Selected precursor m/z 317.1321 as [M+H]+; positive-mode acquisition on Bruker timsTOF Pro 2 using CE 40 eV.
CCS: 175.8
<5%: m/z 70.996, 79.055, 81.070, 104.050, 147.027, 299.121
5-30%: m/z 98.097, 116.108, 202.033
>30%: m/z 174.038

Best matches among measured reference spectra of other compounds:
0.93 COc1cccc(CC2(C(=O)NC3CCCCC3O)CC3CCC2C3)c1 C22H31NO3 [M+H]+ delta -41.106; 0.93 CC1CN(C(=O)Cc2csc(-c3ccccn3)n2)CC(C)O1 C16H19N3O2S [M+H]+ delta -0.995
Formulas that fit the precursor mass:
C17H20N2O2S (+0.9 ppm), C25H16 (-1.2 ppm), C19H21ClO2 (+5.7 ppm), C11H20ClF3N4O (-9.3 ppm); 53 CHNOPSFCl formulas within 10 ppm
Which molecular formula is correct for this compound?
C17H20N2O2S
Major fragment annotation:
174.038 C10H8NS+; 116.108 C6H14NO+; 98.097 C6H12N+
What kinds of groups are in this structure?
amide; alcohol; benzene ring; thiazole
Structure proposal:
O=C(Cc1csc(-c2ccccc2)n1)N1CCCC(O)CC1
